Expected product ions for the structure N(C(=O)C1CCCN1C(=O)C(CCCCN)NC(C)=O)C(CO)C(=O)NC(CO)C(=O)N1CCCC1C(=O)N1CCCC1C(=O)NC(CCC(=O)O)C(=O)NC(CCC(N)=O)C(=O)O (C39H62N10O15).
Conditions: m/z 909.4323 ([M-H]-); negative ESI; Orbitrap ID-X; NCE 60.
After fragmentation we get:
30-100%: 113.072, 127.051 [C5H7N2O2-], 128.035 [C5H6NO3-], 153.066, 170.093
